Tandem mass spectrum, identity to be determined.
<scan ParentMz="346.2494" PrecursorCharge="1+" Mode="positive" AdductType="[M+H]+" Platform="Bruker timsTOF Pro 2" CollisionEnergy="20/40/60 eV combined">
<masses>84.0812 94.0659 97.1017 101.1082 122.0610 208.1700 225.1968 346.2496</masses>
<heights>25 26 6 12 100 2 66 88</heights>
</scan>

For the [M+H]+ case the neutral comes to 346.2494 - 1.0073 = 345.2421 Da.
Exam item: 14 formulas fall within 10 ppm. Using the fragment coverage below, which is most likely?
C20H31N3O2 +1.4 ppm, 100%
C17H32FN3O3 -1.9 ppm, 58%
C15H32ClN7 +3.9 ppm, 71%
C13H28FN9O +5.9 ppm, 100%
Parsimony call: C20H31N3O2 (+1.4 ppm, RDBE 7) beats C13H28FN9O, which covers the fragments equally but needs more heteroatom kinds.
So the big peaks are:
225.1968 C13H25N2O+, loss of C7H7NO
122.0610 C7H8NO+, loss of C13H24N2O
101.1082 C5H13N2+, loss of C15H19NO2
97.1017 C7H13+, loss of C13H19N3O2
94.0659 C6H8N+, loss of C14H24N2O2
84.0812 C5H10N+, loss of C15H22N2O2; tetrahydropyridinium (piperidine type)
Pieces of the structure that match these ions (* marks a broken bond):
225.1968 *N1CCC(NC(=O)CC2CCCCC2)CC1
122.0610 *Cc1nc(C)ccc1O
101.1082 *NC1CCN(*)CC1
97.1017 *CC1CCCCC1
Record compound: 2-cyclohexyl-N-{1-[(3-hydroxy-6-methylpyridin-2-yl)methyl]piperidin-4-yl}acetamide [C20H31N3O2] Cc1ccc(O)c(CN2CCC(NC(=O)CC3CCCCC3)CC2)n1
